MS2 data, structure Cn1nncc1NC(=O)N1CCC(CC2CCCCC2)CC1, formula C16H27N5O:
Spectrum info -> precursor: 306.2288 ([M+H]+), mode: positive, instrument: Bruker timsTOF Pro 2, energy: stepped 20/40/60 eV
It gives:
69.0450;3
83.0241;6
125.0461;100
182.1910;57
306.2296;29
Collision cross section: 189.5
